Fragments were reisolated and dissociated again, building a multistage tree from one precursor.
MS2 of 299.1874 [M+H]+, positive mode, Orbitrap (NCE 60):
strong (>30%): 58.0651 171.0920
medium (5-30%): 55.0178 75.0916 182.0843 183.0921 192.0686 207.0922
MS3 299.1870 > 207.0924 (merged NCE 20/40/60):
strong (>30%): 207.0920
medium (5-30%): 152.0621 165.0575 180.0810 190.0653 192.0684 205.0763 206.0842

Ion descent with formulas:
C17H23N4O+ -(C3H12N2O)-> C14H11N2+
1. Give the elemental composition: C17H22N4O
2. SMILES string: C=CC(=O)Nc1cccc(-c2c[nH]cc2CN(C)CCN)c1
